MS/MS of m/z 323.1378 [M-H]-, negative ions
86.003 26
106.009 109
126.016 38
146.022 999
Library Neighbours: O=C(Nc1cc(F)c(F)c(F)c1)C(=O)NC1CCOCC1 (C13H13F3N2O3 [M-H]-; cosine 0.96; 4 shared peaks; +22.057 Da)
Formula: C17H19F3N2O
Fragments: 146.022 C6H3F3N-; 126.016 C6H2F2N-; 106.009 C6HFN-
Rdbe: 8
Smiles: O=C(Nc1ccc(F)c(F)c1F)NC12CC3CC(CC(C3)C1)C2
Instrument: Orbitrap ID-X
Collision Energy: 60% (normalized)
